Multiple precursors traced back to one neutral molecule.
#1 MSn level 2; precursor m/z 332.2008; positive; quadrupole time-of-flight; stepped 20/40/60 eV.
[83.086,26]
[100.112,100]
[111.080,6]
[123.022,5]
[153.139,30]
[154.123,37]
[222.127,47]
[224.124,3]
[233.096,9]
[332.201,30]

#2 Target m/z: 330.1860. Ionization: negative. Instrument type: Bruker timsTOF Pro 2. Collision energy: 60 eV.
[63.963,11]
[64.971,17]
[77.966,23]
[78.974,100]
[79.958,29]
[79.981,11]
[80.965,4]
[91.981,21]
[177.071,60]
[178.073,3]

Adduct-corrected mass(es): 331.1935 from 332.2008 as [M+H]+, 331.1933 from 330.1860 as [M-H]-.
Q: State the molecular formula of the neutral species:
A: C15H29N3O3S
Q: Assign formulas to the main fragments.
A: from the [M-H]- precursor, 91.981 CH2NO2S-, 79.958 O3S-, 78.974 HNO2S-, 77.966 NO2S-, 64.971 HO2S-
Q: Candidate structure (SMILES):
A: CC1CCCN(S(=O)(=O)NCCNC(=O)CC2CCCC2)C1
